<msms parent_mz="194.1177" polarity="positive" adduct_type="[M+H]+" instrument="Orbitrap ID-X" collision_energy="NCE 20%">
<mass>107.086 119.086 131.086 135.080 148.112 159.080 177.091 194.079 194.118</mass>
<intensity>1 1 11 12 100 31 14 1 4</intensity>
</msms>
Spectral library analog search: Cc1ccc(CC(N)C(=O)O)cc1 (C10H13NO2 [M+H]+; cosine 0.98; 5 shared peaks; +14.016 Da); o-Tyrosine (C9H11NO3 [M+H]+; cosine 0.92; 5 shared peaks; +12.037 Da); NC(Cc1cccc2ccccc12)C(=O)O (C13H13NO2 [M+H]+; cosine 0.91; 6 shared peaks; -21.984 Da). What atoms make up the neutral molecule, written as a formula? C11H15NO2. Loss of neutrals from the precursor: H3N (ammonia) to 177.091; CH2O2 (formic acid (or H2O + CO)) to 148.112. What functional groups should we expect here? carboxylic acid; primary amine; benzene ring. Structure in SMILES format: Cc1ccc(CC(N)C(=O)O)cc1C.
